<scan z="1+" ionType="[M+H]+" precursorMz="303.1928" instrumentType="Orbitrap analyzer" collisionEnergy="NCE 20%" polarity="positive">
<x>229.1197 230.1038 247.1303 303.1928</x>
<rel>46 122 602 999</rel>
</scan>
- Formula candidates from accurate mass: C15H22N6O (0.0 ppm), C17H25F3O (-0.7 ppm), C15H30N2S2 (+1.6 ppm), C20H24F2 (+3.0 ppm), C14H26N2O5 (+4.5 ppm); 9 CHNOPSFCl formulas within 5 ppm
- What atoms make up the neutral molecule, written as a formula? C15H22N6O
- What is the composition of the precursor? C15H23N6O+
- For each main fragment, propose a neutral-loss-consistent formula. 247.1303 C11H15N6O+, 230.1038 C11H12N5O+, 229.1197 C11H13N6+
- Top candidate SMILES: Cc1nnc2c(N3CCC(C(=O)NC(C)(C)C)C3)nccn12
